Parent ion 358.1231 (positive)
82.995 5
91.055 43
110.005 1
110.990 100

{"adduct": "[M+H]+", "neutral_mass": "357.1147", "formula": "C18H19N3O3S", "diagnostic_ions": "91.055 = benzyl/tropylium", "smiles": "CCCC(NC(=O)Cn1nc(-c2cccs2)oc1=O)c1ccccc1", "instrument": "Bruker timsTOF Pro 2", "collision_energy": "60 eV", "ccs": "189.2"}
